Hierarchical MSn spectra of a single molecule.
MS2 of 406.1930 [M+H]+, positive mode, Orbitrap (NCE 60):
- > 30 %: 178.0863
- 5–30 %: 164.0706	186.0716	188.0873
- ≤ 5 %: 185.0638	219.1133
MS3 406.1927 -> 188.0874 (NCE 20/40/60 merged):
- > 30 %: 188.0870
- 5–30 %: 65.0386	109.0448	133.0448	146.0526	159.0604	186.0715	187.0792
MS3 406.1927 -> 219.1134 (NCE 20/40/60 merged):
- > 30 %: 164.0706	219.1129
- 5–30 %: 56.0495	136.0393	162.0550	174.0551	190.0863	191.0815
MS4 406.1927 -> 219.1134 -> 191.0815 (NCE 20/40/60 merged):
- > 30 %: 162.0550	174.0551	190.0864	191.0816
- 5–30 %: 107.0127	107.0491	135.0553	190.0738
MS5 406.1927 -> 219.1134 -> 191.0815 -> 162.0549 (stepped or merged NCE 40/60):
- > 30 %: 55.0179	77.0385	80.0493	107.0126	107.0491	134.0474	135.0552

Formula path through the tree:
C24H25FN3O2+ -(C12H14N2O2)-> C12H11FN+
C24H25FN3O2+ -(C12H10FN)-> C12H15N2O2+ -(C2H4)-> C10H11N2O2+ -(CH3N)-> C9H8NO2+
MolecularFormula: C24H24FN3O2
Identify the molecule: Adoprazine
Structure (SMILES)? Fc1ccc(-c2cncc(CN3CCN(c4cccc5c4OCCO5)CC3)c2)cc1
